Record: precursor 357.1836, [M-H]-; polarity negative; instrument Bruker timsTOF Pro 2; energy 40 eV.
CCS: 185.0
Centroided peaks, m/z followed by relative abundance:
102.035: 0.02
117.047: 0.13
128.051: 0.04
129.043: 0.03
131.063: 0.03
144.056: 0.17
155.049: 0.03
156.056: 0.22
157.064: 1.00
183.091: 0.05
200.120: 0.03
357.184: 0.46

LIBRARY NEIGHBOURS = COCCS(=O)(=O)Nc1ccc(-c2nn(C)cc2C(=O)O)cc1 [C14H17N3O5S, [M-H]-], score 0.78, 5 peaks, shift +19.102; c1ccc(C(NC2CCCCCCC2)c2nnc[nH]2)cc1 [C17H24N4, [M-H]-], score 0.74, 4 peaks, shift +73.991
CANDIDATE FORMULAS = C21H22N6 (+0.8 ppm), C10H25ClF2N10 (-3.2 ppm), C15H32FO6P (-3.3 ppm), C14H31FN2O5S (-8.1 ppm); 55 CHNOPSFCl formulas within 10 ppm
FORMULA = C21H22N6
SMILES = c1ncccc1-c1n[nH]cc1CNC1CCCN(c2ccccc2C#N)C1
NAME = 2-[3-({[3-(pyridin-3-yl)-1H-pyrazol-4-yl]methyl}amino)piperidin-1-yl]benzonitrile
